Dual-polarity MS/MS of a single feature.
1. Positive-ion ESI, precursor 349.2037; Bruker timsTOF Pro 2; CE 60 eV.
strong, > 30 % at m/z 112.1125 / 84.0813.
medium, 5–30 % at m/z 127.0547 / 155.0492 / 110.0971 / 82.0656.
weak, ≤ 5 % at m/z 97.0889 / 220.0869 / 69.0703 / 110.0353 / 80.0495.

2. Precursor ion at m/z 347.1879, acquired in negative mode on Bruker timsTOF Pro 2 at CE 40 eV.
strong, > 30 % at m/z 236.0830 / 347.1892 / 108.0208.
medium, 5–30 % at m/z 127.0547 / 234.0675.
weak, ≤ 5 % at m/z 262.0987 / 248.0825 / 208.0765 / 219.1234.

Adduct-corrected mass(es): 348.1964 from 349.2037 as [M+H]+, 348.1952 from 347.1879 as [M-H]-.
formula: C21H24N4O
fragments: from the [M-H]- precursor, 262.0987 C16H12N3O-, 236.0830 C14H10N3O-, 234.0675 C14H8N3O-, 127.0547 C10H7-, 108.0208 C4H2N3O-
smiles: CCN1CCC(n2nccc2NC(=O)c2ccc3ccccc3c2)CC1
